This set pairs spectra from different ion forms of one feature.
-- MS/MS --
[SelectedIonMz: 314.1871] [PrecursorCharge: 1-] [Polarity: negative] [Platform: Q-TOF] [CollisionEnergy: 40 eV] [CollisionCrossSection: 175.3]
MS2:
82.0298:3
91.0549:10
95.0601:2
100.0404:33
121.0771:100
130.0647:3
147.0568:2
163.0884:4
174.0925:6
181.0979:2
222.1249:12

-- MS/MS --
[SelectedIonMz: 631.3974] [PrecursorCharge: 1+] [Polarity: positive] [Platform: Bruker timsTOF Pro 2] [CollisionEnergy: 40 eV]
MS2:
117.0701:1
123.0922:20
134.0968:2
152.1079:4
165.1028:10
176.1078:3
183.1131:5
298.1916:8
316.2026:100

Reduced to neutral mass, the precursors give 315.1944 from 314.1871 as [M-H]-, 315.1951 from 631.3974 as [2M+H]+.
Formula	C18H25N3O2
Fragments	from the [M-H]- precursor, 222.1249 C11H16N3O2-; 174.0925 C11H12NO-; 121.0771 C7H9N2-; 100.0404 C4H6NO2-; 91.0549 C7H7-
Smiles	Cc1n[nH]c(C)c1C(C)CC(=O)NCC(O)Cc1ccccc1
